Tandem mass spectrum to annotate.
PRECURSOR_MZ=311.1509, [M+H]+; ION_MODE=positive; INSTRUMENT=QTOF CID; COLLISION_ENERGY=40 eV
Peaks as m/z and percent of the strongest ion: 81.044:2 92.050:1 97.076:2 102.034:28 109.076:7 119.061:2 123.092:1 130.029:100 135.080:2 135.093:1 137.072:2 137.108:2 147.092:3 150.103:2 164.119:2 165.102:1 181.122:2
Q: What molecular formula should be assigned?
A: C17H18N4O2
Q: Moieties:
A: amide; nitrile; benzene ring; pyrazole
Q: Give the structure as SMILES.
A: CCn1cc(C2OCCC2NC(=O)c2cccc(C#N)c2)cn1
